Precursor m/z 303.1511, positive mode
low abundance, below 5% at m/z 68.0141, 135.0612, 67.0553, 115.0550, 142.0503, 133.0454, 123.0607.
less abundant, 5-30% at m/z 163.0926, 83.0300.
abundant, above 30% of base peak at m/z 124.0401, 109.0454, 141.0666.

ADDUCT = [M+H]+
CANDIDATE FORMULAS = C19H23ClO (+0.3 ppm), C9H21ClF2N6O (+1.6 ppm), C17H19FN2O2 (+2.5 ppm), C14H23FN2O2S (-8.6 ppm), C10H24F2N4S2 (+9.2 ppm); 30 CHNOPSFCl formulas within 10 ppm
FORMULA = C17H19FN2O2
FRAGMENTS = 163.0926 C11H12F+, 141.0666 C6H9N2O2+, 124.0401 C6H6NO2+, 109.0454 C7H6F+
SMILES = CCc1ocnc1C(=O)NC1(Cc2cccc(F)c2)CCC1
NAME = 5-ethyl-N-{1-[(3-fluorophenyl)methyl]cyclobutyl}-1,3-oxazole-4-carboxamide
INSTRUMENT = Bruker timsTOF Pro 2
COLLISION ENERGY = stepped 20/40/60 eV
CCS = 164.9
